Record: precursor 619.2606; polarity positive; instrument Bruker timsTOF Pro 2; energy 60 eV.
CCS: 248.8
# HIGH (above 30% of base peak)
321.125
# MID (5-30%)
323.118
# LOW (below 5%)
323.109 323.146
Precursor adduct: [2M+Na]+. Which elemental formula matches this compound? C14H22N2O3S. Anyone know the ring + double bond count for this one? 5.
